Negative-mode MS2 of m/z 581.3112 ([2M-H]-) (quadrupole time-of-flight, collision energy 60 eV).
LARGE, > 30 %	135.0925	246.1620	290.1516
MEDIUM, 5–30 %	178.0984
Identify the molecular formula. C15H21N3O3
Annotated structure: CC1(C(=O)O)CCN(C(=O)c2ccn(C3CCCC3)n2)C1
